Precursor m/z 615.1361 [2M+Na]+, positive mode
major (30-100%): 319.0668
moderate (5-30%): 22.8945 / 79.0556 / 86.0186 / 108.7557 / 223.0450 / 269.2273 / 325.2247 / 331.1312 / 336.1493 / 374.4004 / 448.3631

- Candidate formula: C12H13FN4O2S
- Report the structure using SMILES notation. CCOC(=O)c1nc(CNc2cc(F)ncn2)sc1C
- Instrument: Bruker timsTOF Pro 2
- Collision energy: 20 eV
- CCS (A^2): 222.8
